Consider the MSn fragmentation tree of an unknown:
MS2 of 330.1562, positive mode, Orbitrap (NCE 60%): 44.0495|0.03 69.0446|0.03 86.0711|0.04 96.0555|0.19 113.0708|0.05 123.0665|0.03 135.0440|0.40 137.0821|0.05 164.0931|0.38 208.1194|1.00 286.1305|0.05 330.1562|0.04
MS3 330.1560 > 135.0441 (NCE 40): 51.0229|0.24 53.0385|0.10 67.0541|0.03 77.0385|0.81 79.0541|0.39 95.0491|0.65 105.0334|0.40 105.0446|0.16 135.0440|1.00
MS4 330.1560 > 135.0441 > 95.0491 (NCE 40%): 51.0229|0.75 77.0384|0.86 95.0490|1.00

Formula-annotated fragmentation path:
C16H20N5O3+ -(C8H13N5O)-> C8H7O2+ -(C2O)-> C6H7O+
{"adduct": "[M+H]+", "formula": "C16H19N5O3", "smiles": "Nc1nc(N2CCOCC2)nc(N)c1Cc1ccc2c(c1)OCO2"}
